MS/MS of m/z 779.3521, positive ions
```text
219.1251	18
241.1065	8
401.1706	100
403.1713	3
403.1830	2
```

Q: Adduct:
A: [2M+Na]+
Q: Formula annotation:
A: C20H22N6O2
Q: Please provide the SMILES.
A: Cc1ccc(-c2noc(CN3CCN(C(=O)c4cnc(C)cn4)CC3)n2)cc1
Q: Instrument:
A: Bruker timsTOF Pro 2
Q: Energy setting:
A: 20/40/60 eV combined
Q: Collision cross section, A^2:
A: 259.3
